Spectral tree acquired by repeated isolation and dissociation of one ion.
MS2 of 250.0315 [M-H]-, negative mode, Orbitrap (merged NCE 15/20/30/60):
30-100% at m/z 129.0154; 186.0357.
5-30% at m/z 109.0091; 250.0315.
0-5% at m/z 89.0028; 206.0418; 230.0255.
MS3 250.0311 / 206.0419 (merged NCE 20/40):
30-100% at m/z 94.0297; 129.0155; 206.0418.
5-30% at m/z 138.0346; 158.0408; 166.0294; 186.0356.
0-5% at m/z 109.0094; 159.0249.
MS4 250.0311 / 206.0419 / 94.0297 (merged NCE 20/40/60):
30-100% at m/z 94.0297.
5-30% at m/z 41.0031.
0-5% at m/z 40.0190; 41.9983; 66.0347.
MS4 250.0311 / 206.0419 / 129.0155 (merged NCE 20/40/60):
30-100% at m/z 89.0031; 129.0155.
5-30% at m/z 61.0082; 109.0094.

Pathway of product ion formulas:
C12H6F2NO3-, minus CO2 gives C11H6F2NO-, minus C6H2F2 gives C5H4NO-
C12H6F2NO3-, minus CO2 gives C11H6F2NO-, minus C5H3N gives C6H3F2O-
Suggest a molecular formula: C12H7F2NO3
Proposed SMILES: O=C(O)c1ccnc(Oc2ccc(F)cc2F)c1
